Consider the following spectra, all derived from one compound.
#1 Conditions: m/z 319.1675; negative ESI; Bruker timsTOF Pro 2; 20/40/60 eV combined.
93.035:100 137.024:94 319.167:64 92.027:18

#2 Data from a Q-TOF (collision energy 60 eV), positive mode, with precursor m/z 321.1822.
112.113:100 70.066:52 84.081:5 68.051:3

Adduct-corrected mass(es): 320.1748 from 319.1675 as [M-H]-, 320.1749 from 321.1822 as [M+H]+.
{"formula": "C17H24N2O4", "fragments": "from the [M-H]- precursor, 137.024 C7H5O3-; 93.035 C6H5O-; 92.027 C6H4O-", "smiles": "CCCN1CCCC1C(=O)NCCOc1ccc(C(=O)O)cc1"}
